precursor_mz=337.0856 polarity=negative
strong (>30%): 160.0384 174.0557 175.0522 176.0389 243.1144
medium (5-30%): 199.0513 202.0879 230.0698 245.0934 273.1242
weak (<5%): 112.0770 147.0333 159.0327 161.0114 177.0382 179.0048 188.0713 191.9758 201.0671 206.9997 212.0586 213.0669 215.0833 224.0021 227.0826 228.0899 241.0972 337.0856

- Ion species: [M-H]-
- What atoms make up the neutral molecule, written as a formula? C15H18N2O5S
- Note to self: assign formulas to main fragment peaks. 179.0048 C8H5NO2S-; 176.0389 C6H10NO3S-; 160.0384 C9H6NO2-
- List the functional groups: imide; sulfonamide; benzene ring
- Any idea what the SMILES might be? C1CC(NS(=O)(=O)c2ccc3c(c2)C(=O)N(C)C3=O)C(C)(C)O1
- Instrument: Bruker timsTOF Pro 2
- Which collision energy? 40 eV
- CCS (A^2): 177.6
